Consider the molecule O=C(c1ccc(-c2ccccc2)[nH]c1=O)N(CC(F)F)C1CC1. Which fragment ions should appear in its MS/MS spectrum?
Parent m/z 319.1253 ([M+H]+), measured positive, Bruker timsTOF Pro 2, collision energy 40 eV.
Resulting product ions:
198.0556 100
142.0663 7
115.0553 12
